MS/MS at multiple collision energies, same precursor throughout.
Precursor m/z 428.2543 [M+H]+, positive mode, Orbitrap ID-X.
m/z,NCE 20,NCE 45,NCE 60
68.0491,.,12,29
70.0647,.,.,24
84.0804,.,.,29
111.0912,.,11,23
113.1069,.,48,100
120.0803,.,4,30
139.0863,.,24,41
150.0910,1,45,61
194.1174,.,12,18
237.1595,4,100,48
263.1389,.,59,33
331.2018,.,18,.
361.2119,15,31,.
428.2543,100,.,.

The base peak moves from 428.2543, C24H34N3O4+, at the lowest energy to 113.1069, C6H13N2+, at the highest.
Q: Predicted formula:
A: C24H33N3O4
Q: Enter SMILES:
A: COc1ccccc1OCCN1CCN(C(=O)CC2(n3cccc3)CCOCC2)CC1
Q: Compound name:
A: EiM08-39186
